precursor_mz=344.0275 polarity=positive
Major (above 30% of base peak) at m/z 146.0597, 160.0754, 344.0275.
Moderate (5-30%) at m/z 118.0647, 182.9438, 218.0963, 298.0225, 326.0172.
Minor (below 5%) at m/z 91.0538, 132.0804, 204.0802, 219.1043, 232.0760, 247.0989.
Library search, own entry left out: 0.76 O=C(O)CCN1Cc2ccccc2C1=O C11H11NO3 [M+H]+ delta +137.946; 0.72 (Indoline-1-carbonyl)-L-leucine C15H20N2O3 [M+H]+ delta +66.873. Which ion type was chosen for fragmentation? [M+H]+. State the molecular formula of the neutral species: C17H14BrNO2. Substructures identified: lactam, ketone, benzene ring, aryl bromide. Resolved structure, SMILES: O=C1C(CC(=O)c2ccc(Br)cc2)c2ccccc2N1C. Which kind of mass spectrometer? Orbitrap ID-X. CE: merged NCE 20/30/60.
